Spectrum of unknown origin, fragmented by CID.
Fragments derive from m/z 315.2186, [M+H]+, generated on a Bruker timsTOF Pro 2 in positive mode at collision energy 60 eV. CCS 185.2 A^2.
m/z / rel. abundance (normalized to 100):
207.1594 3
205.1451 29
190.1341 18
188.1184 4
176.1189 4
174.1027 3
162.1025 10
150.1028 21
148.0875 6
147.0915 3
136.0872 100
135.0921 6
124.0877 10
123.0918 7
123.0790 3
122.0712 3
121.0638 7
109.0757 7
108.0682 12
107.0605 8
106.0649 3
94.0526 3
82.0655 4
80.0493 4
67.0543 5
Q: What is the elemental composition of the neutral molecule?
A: C18H26N4O
Q: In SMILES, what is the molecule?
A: CCc1cc(N2CCC(NC(=O)CC3C=CCC3)CC2)ncn1
